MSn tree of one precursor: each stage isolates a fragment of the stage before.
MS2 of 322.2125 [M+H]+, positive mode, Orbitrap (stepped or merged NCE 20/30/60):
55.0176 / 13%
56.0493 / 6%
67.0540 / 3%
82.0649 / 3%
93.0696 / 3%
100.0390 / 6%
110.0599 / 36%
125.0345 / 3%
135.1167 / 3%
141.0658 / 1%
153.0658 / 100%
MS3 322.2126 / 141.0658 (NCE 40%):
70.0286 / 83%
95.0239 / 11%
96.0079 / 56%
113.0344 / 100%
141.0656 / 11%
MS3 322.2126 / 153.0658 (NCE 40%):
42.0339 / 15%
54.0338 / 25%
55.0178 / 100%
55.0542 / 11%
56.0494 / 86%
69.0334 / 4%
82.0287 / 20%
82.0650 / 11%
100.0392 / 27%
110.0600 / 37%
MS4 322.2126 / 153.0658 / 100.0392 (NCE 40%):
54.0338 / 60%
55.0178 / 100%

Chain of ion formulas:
C17H28N3O3+, minus C11H19NO gives C6H9N2O2+
C17H28N3O3+, minus C10H19NO gives C7H9N2O2+, minus C3H3N gives C4H6NO2+
Best-fit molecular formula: C17H27N3O3. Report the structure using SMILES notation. CCn1cc(CNC(=O)CCCC2CCCCC2)c(=O)[nH]c1=O. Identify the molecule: 4-cyclohexyl-N-[(1-ethyl-2,4-dioxo-1,2,3,4-tetrahydropyrimidin-5-yl)methyl]butanamide.
